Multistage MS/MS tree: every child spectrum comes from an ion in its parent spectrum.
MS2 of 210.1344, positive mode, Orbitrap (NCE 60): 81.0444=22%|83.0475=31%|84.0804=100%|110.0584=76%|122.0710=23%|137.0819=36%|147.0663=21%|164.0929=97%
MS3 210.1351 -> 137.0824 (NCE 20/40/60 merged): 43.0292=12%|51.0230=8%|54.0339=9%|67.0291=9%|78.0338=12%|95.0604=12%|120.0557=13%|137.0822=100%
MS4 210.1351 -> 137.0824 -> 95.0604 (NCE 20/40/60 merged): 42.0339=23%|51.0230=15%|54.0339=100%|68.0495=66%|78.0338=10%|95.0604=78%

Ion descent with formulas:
C9H16N5O+ -(C3H7NO)-> C6H9N4+ -(CH2N2)-> C5H7N2+
1. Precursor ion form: [M+H]+
2. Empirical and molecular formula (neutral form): C9H15N5O
3. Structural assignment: N=c1nc(N2CCCCC2)cc(N)n1O
4. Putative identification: minoxidil
